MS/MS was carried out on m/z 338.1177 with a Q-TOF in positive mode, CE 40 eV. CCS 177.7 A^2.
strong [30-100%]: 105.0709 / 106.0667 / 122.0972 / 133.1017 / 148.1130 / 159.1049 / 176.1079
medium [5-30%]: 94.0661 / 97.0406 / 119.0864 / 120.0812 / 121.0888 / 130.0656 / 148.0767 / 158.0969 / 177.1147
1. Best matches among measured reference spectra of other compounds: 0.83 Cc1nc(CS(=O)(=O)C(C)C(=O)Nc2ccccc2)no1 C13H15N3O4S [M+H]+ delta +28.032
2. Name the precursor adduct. [M+H]+
3. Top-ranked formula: C15H19N3O4S
4. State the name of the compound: N-(4-ethylphenyl)-2-[(5-methyl-1,2,4-oxadiazol-3-yl)methanesulfonyl]propanamide
5. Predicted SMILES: CCc1ccc(NC(=O)C(C)S(=O)(=O)Cc2noc(C)n2)cc1
